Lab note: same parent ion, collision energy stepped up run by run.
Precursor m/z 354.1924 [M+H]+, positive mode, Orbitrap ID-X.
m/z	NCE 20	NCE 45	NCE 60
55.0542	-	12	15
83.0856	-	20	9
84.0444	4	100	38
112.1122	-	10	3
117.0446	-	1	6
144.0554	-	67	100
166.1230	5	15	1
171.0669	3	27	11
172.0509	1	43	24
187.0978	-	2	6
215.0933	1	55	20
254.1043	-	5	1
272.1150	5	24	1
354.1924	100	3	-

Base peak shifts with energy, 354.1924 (C19H24N5O2+) first, then 144.0554 (C8H6N3+) at the top of the ramp.
Fragments: 272.1150 C13H14N5O2+, 215.0933 C11H11N4O+, 172.0509 C9H6N3O+, 171.0669 C9H7N4+, 166.1230 C10H16NO+, 144.0554 C8H6N3+, 84.0444 C4H6NO+, 83.0856 C6H11+
Formula: C19H23N5O2
Smiles: O=C(NC1CCN(C2CCCCC2)C1=O)c1ccnc(-c2ncc[nH]2)c1
